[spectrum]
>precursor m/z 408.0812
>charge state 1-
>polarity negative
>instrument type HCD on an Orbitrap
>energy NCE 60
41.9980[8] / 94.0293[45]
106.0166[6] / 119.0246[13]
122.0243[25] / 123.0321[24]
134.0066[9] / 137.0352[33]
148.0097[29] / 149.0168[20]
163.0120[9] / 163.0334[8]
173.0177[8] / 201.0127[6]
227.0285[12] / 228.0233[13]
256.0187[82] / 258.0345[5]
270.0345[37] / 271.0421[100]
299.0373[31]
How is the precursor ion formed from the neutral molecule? [M-H]-. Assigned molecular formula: C21H16FN3O3S. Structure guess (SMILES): Cn1cc(OCc2ccc(F)cc2)c(=O)cc1C(=O)Nc1nc2ccccc2s1.
